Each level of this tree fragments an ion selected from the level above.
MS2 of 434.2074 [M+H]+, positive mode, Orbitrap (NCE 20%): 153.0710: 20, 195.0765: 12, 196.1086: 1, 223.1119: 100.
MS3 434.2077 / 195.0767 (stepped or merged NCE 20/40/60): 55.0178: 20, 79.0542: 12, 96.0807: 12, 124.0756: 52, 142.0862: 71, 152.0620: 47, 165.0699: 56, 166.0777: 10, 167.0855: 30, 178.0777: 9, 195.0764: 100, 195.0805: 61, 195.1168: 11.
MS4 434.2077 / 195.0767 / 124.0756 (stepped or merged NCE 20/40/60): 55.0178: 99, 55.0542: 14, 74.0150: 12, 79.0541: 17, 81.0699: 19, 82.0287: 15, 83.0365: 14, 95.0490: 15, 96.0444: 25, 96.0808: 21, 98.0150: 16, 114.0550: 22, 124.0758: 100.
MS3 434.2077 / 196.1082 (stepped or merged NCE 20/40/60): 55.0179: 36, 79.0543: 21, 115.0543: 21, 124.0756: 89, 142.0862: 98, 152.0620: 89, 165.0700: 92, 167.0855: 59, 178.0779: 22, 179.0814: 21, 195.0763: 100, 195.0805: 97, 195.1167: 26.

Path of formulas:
C25H28N3O4+, minus C16H17NO gives C9H11N2O3+, minus C2HNO2 gives C7H10NO+
C25H28N3O4+, minus C16H14O2 gives C9H14N3O2+
Q: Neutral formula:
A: C25H27N3O4
Q: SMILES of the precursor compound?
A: CC1Cc2cc(-c3ccc(CNC(=O)C4CCC5(CC4)NC(=O)NC5=O)cc3)ccc2O1
